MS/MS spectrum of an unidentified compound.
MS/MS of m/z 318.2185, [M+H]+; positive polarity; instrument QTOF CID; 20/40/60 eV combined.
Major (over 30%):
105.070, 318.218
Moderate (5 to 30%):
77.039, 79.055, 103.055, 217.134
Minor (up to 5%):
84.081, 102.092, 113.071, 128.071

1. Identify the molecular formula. C18H27N3O2
2. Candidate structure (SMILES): Cc1ccc(CN2CCC(NC(=O)N3CCC(O)CC3)C2)cc1
3. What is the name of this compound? 4-hydroxy-N-{1-[(4-methylphenyl)methyl]pyrrolidin-3-yl}piperidine-1-carboxamide
